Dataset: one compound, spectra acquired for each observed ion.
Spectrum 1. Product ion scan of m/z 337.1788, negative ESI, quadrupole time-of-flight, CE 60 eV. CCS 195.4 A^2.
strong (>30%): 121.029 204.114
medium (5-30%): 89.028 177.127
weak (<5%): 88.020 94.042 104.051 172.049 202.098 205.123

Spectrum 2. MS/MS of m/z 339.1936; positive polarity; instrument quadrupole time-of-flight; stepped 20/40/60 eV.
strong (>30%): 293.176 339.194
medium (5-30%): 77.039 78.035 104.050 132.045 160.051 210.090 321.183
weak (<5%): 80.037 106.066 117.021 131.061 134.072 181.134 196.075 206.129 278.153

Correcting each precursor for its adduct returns 338.1861 from 337.1788 as [M-H]-, 338.1863 from 339.1936 as [M+H]+.
Question: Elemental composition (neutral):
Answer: C18H22N6O
Question: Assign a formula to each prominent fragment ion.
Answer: from the [M+H]+ precursor, 321.183 C18H21N6+, 160.051 C8H6N3O+, 104.050 C7H6N+, 78.035 C5H4N+, 77.039 C6H5+
Question: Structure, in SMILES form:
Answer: Cn1nnc2ccc(C(=O)Nc3cc(CC4CCCCC4)n[nH]3)cc21
